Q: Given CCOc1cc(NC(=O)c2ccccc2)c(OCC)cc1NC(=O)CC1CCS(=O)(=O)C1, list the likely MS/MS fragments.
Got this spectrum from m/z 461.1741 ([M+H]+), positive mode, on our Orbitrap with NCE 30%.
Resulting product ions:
mz,intensity
105.0334,999
301.1547,161
196.1207,83
